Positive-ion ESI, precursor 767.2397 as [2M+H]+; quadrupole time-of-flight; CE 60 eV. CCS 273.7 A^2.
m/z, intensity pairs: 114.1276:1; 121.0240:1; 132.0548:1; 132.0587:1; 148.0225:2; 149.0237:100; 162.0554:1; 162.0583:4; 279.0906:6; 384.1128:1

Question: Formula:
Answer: C16H21N3O6S
Question: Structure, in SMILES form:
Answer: O=C(c1ccc2c(c1)OCO2)N1CCN(S(=O)(=O)N2CCOCC2)CC1
Question: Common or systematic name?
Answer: 4-{[4-(1,3-dioxaindane-5-carbonyl)piperazin-1-yl]sulfonyl}morpholine
